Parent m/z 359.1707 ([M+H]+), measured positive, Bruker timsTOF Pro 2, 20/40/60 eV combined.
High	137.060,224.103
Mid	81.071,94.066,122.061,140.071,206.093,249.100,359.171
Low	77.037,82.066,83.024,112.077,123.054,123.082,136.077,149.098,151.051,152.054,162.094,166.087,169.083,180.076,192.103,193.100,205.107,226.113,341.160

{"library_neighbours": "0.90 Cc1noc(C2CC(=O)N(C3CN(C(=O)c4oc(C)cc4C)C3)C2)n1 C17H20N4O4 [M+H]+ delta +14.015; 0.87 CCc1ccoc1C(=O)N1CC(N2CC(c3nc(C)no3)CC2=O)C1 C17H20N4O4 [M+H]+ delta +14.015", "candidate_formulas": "C16H24F2N4OS (-1.3 ppm), C18H22N4O4 (-1.9 ppm), C12H28FN4O3PS (+8.5 ppm), C21H26O3S (+8.8 ppm), C13H22N6O6 (+9.3 ppm); 67 CHNOPSFCl formulas within 10 ppm", "formula": "C18H22N4O4", "fragments": "206.093 C10H12N3O2+, 137.060 C8H9O2+, 122.061 C7H8NO+, 94.066 C6H8N+, 81.071 C6H9+", "name": "1-[1-(5-ethyl-3-methylfuran-2-carbonyl)azetidin-3-yl]-4-(3-methyl-1,2,4-oxadiazol-5-yl)pyrrolidin-2-one", "smiles": "CCc1cc(C)c(C(=O)N2CC(N3CC(c4nc(C)no4)CC3=O)C2)o1"}
